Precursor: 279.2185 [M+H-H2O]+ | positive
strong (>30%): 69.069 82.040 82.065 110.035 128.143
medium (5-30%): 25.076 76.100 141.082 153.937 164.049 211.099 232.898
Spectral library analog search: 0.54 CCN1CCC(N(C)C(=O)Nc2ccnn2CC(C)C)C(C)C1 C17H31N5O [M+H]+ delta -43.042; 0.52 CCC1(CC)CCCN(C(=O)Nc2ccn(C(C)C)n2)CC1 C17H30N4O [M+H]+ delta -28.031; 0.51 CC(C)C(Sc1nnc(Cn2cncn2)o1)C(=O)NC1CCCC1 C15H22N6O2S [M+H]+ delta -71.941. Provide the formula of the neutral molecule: C15H28N4O2. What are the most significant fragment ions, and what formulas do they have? 128.143 C8H18N+, 110.035 C4H4N3O+, 82.065 C5H8N+, 82.040 C3H4N3+, 69.069 C5H9+. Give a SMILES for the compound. CCCn1cc(NC(=O)NCC(C)(O)CCC(C)C)cn1. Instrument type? Bruker timsTOF Pro 2. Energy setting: 40 eV. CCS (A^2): 179.8.
